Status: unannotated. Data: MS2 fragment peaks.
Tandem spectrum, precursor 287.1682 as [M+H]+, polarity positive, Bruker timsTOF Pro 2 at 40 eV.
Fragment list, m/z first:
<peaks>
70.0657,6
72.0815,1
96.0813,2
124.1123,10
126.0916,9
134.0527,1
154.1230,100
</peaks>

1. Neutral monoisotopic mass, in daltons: 286.1605
2. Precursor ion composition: C13H21F2N4O+
3. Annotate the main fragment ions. 154.1230 C9H16NO+; 126.0916 C7H12NO+; 124.1123 C8H14N+
4. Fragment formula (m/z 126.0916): C7H12NO+
5. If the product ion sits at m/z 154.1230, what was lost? C4H5F2N3
6. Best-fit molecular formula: C13H20F2N4O
7. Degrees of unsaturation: 5
8. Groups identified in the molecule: tertiary amine, morpholine
9. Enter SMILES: C1N(Cc2ncnn2CC(F)F)CC(C)OC12CCC2
10. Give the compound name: 8-{[1-(2,2-difluoroethyl)-1H-1,2,4-triazol-5-yl]methyl}-6-methyl-5-oxa-8-azaspiro[3.5]nonane
